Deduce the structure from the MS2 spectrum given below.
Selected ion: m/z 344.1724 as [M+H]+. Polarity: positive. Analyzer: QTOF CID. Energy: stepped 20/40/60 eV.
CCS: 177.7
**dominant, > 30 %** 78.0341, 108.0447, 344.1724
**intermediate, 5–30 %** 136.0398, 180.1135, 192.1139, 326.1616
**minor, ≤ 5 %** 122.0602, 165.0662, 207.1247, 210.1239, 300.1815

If [M+H]+ is correct, the neutral compound is 344.1724 - 1.0073 = 343.1651 Da.
10 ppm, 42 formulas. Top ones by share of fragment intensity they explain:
C14H22FN5O4 -1.3 ppm, 100%
C17H21N5O3 +2.0 ppm, 100%
C15H26N3O4P -2.8 ppm, 100%
C16H26ClN3O3 -3.3 ppm, 100%
C11H22N9O2P +5.0 ppm, 100%
Coverage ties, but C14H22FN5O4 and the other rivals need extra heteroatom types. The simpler C17H21N5O3 is right (+2.0 ppm; RDBE 10).
My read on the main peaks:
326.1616 C17H20N5O2+, loss of water (H2O)
192.1139 C10H14N3O+, loss of C7H8N2O2
180.1135 C9H14N3O+, loss of C8H8N2O2
165.0662 C8H9N2O2+, loss of C9H13N3O
136.0398 C7H6NO2+, loss of C10H16N4O
108.0447 C6H6NO+, loss of C11H16N4O2
78.0341 C5H4N+, loss of C12H18N4O3
Hence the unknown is COc1cccnc1C(=O)N1CCC(c2cc(O)nc(N(C)C)n2)C1, corresponding to C17H21N5O3.
Stereochemical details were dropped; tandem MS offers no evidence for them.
